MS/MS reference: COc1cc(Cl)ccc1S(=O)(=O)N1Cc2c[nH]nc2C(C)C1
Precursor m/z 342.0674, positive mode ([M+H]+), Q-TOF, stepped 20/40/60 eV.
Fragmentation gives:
77.0392 6 = C6H5+, 81.0457 6 = C4H5N2+, 94.0420 2, 107.0610 4 = C6H7N2+, 108.0685 7 = C6H8N2+
109.0768 32 = C6H9N2+, 111.0003 21 = C6H4Cl+, 113.0159 6 = C6H6Cl+, 125.0158 3 = C7H6Cl+, 125.9872 7
129.0107 4 = C6H6ClO+, 136.0877 11 = C7H10N3+, 155.0266 22, 157.0061 13 = C5H5N2O2S+, 204.9727 35 = C7H6ClO3S+
342.0677 100 = C14H17ClN3O3S+
CCS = 183.2
